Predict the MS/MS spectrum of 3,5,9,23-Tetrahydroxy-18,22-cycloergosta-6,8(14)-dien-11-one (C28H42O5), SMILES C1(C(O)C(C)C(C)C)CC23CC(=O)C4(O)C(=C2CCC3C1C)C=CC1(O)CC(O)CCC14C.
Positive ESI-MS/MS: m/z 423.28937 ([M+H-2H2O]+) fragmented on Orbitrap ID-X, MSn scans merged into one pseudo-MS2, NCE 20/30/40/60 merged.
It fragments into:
m/e	Abundance
71.08532	0.22
107.08536	0.18
135.08039	0.18
189.09116	0.18
191.10678	0.24
219.17457	0.30
405.27909	0.95
423.28939	1.00
